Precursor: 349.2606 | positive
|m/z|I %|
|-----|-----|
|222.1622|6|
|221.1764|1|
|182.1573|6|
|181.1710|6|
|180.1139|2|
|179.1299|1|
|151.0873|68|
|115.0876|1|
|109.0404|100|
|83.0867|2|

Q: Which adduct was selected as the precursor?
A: [M+H]+
Q: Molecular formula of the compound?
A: C19H32N4O2
Q: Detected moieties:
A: amide, pyrazole
Q: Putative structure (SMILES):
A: Cc1nn(C(C)C)cc1C(=O)NC(C)C(C)NC(=O)C1CCCCC1
Q: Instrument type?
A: Bruker timsTOF Pro 2
Q: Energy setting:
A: 40 eV
Q: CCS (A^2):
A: 195.8
